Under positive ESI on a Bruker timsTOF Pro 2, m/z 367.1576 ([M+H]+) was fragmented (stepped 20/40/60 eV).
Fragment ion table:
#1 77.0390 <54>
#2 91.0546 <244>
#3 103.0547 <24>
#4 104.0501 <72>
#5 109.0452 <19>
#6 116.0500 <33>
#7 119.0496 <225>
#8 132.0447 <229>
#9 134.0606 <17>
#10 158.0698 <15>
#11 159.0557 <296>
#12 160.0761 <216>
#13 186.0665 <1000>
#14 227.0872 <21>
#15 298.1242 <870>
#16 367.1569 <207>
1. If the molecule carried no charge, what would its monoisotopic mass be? 366.1492
2. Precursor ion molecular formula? C20H20FN4O2+
3. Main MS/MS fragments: 298.1242 C18H17FNO2+, 186.0665 C10H8N3O+, 160.0761 C10H10NO+, 132.0447 C8H6NO+, 119.0496 C8H7O+, 116.0500 C8H6N+, 91.0546 C7H7+, 77.0390 C6H5+
4. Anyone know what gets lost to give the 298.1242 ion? C2H3N3
5. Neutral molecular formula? C20H19FN4O2
6. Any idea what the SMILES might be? c1ccc(C2CN(C(=O)c3ccccc3Cn3cncn3)CCO2)c(F)c1
